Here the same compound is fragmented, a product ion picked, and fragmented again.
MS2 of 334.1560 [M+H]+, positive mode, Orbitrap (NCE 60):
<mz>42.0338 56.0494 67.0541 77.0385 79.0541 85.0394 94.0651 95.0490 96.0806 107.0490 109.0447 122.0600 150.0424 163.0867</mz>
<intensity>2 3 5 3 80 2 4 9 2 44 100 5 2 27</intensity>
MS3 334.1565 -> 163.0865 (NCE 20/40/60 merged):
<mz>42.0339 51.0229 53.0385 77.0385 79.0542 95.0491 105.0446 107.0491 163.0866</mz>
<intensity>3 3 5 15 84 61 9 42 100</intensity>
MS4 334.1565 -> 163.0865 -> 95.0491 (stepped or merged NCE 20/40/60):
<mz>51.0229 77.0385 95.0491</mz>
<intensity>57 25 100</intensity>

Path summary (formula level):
C17H21FN3O3+ -(C8H10FNO2)-> C9H11N2O+ -(C3H4N2)-> C6H7O+
Identify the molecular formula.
C17H20FN3O3
What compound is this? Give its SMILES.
C1(CNC(=O)Cc2ccc(F)cc2)CC(c2nc(C)no2)CC1O
